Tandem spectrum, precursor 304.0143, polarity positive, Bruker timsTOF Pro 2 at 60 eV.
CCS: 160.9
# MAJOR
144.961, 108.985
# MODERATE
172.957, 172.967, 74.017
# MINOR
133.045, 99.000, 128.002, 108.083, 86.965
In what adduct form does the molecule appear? [M+H]+. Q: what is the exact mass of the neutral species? 303.0065. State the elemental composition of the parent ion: C12H12Cl2NO4+. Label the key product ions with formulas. 172.957 C7H3Cl2O+; 144.961 C6H3Cl2+; 108.985 C6H2Cl+; 74.017 C6H2+. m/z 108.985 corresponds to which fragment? C6H2Cl+. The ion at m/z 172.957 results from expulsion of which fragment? C5H9NO3. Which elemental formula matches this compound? C12H11Cl2NO4. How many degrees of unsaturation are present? 7. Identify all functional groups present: carboxylic acid, amide, benzene ring, morpholine, aryl chloride. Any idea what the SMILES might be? O=C(O)C1COCCN1C(=O)c1cc(Cl)ccc1Cl.
